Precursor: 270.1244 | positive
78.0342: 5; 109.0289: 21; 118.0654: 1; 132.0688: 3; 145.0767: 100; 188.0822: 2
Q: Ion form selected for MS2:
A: [M+H]+
Q: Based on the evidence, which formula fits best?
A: C15H15N3O2
Q: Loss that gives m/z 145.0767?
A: C6H7NO2
Q: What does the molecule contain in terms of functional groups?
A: amide; pyridine; furan; imidazole
Q: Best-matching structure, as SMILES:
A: c12ccccn1cc(CCNC(=O)c1ccc(C)o1)n2
Q: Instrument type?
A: Bruker timsTOF Pro 2
Q: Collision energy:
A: 40 eV
Q: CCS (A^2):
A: 162.4
